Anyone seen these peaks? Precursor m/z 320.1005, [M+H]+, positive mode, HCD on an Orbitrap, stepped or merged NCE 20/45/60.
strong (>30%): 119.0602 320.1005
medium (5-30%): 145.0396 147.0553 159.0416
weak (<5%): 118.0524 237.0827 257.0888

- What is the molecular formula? C16H12F3N3O
- Structure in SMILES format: O=C(NCc1cccc(C(F)(F)F)c1)c1c[nH]c2ncccc12
- Compound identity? N-{[3-(TRIFLUOROMETHYL)PHENYL]METHYL}-1H-PYRROLO[2,3-B]PYRIDINE-3-CARBOXAMIDE
